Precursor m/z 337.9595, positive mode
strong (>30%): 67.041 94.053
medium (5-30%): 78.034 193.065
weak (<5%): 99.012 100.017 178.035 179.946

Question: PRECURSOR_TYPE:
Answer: [M+H]+
Question: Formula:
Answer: C12H8BrN3O2S
Question: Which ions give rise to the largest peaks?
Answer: 100.017 C7H2N+; 94.053 C5H6N2+; 78.034 C5H4N+
Question: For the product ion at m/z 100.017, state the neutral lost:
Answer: C5H7BrN2O2S
Question: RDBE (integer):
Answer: 10
Question: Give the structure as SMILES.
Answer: N#Cc1ccc(S(=O)(=O)Nc2ccccn2)cc1Br
Question: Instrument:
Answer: Bruker timsTOF Pro 2
Question: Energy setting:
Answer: 60 eV
Question: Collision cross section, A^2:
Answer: 168.7
